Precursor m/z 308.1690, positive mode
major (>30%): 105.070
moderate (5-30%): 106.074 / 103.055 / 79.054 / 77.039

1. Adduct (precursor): [M+H]+
2. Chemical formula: C17H25NO2S
3. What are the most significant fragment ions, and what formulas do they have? 105.070 C8H9+; 79.054 C6H7+; 77.039 C6H5+
4. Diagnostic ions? 77.039 = phenyl
5. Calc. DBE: 6
6. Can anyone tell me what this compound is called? N-cyclohexyl-2-[(2-methylphenyl)methanesulfinyl]propanamide
7. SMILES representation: Cc1ccccc1CS(=O)C(C)C(=O)NC1CCCCC1
8. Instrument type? Bruker timsTOF Pro 2
9. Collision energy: 60 eV
10. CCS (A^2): 173.6
